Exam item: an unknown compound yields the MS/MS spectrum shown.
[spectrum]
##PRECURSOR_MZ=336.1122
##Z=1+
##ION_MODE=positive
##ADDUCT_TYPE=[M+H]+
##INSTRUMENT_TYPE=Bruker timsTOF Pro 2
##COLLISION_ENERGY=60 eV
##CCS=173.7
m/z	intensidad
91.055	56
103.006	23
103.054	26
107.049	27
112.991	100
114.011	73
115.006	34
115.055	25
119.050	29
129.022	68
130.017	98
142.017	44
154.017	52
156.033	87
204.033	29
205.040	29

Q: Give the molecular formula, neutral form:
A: C16H18ClN3O3
Q: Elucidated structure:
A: COc1ccc(C2CN(c3ncc(Cl)cn3)CCO2)cc1OC
